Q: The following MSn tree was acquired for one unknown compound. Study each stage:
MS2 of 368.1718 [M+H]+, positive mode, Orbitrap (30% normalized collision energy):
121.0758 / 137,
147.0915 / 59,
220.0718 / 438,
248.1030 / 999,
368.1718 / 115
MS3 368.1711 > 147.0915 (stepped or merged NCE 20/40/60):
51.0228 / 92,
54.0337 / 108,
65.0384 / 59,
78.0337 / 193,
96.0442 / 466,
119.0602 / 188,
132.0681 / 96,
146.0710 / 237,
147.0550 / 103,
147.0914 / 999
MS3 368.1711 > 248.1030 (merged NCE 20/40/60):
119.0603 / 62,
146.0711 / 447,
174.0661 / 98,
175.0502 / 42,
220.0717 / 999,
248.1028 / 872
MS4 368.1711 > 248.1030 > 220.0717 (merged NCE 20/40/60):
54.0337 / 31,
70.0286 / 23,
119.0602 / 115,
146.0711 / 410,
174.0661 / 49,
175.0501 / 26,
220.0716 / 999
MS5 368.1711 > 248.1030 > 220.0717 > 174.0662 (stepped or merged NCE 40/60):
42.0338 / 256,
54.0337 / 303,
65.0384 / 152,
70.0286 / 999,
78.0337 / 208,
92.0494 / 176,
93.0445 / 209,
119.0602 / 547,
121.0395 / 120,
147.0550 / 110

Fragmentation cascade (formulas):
C19H22N5O3+ -(C10H11N3O3)-> C9H11N2+
C19H22N5O3+ -(C7H8N2)-> C12H14N3O3+ -(C2H4)-> C10H10N3O3+ -(CH2O2)-> C9H8N3O+
Q: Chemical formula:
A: C19H21N5O3
Q: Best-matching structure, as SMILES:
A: CCOC(=O)c1c(C)oc2ncnc(N3CCN(c4ccccn4)CC3)c12
Q: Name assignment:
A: ETHYL 6-METHYL-4-[4-(PYRIDIN-2-YL)PIPERAZIN-1-YL]FURO[2,3-D]PYRIMIDINE-5-CARBOXYLATE
